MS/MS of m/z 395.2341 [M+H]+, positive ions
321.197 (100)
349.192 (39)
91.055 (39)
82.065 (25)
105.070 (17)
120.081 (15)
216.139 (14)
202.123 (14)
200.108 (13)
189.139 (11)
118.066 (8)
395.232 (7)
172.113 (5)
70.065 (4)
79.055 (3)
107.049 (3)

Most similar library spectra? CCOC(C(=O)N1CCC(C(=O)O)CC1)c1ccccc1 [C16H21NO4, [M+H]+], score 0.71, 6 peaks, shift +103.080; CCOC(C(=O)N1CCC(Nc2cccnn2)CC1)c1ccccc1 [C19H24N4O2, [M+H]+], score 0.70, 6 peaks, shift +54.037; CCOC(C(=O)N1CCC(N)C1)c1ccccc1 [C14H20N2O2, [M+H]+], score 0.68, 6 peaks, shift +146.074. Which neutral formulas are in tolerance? C24H30N2O3 (+3.0 ppm), C16H35ClN6OS (-3.4 ppm), C22H32F2N2S (+3.5 ppm), C20H36ClFO4 (-4.5 ppm), C22H29F3N2O (+9.2 ppm); 53 CHNOPSFCl formulas within 10 ppm. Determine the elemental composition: C24H30N2O3. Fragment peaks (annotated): 349.192 C22H25N2O2+; 321.197 C21H25N2O+; 216.139 C14H18NO+; 202.123 C13H16NO+; 120.081 C8H10N+; 105.070 C8H9+; 91.055 C7H7+; 82.065 C5H8N+. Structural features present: amide; benzene ring; piperidine. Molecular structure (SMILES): c1(C(OCC)C(=O)N2CCC(NC(=O)CCc3ccccc3)CC2)ccccc1. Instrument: Bruker timsTOF Pro 2. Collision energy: stepped 20/40/60 eV. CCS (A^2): 194.6.
